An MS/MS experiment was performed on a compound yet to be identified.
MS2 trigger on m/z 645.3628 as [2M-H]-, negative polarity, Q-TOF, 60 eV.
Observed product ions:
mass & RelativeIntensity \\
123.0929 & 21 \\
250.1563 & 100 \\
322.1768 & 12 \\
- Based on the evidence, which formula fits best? C16H25N3O4
- Which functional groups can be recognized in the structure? carboxylic acid; amide; pyrazole
- Annotated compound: 3-{1-[1-methyl-5-(propan-2-yl)-1H-pyrazol-3-yl]-N-(oxan-4-yl)formamido}propanoic acid
- Compound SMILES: CC(C)c1cc(C(=O)N(CCC(=O)O)C2CCOCC2)nn1C
